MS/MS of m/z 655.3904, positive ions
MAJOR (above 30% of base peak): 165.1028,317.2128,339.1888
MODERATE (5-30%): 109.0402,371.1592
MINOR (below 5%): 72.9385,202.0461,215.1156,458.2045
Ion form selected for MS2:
[2M+Na]+
Theoretical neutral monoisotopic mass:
316.2012
Write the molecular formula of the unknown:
C16H24N6O
Precursor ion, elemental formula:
C32H48N12NaO2+
What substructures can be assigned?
amide; pyrrolidine; pyrazole
Which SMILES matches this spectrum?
CCCCn1cc(C(=O)N2CCCC2c2n[nH]c(C)n2)c(C)n1
Can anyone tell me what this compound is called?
3-[(2S)-1-(1-butyl-3-methyl-1H-pyrazole-4-carbonyl)pyrrolidin-2-yl]-5-methyl-1H-1,2,4-triazole
MS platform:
Bruker timsTOF Pro 2
Energy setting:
20/40/60 eV combined
CCS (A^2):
258.4
